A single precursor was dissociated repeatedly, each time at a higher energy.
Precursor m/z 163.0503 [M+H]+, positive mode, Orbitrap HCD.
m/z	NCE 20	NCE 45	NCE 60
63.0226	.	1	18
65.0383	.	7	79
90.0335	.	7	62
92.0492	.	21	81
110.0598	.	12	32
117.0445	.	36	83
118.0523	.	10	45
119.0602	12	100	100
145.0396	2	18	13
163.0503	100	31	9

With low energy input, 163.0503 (C8H7N2O2+) is the prominent product ion; with high energy input, 119.0602 (C7H7N2+) is.
1. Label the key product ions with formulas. 145.0396 C8H5N2O+, 119.0602 C7H7N2+, 118.0523 C7H6N2+, 117.0445 C7H5N2+
2. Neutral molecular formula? C8H6N2O2
3. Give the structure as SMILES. O=C(O)c1c[nH]c2ncccc12
